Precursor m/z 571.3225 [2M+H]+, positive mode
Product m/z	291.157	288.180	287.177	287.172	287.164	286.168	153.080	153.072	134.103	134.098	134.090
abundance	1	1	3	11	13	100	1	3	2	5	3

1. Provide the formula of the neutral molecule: C15H19N5O
2. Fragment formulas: 286.168 C15H20N5O+, 134.098 C9H12N+
3. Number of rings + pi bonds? 9
4. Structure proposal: CCn1cnnc1CNC(=O)N1CCc2ccccc2C1
5. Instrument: Bruker timsTOF Pro 2
6. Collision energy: 20 eV
7. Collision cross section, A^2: 225.2
